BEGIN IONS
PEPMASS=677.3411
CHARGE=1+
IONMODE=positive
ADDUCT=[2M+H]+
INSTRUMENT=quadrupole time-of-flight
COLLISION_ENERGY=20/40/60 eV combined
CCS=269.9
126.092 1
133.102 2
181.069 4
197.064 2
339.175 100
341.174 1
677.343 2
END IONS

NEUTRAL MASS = 338.1664
FORMULA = C17H26N2O3S
PRECURSOR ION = C34H53N4O6S2+
FRAGMENTS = 181.069 C10H13OS+
SMILES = CN1CCC(CNS(=O)(=O)c2ccc(C(C)(C)C)cc2)CC1=O
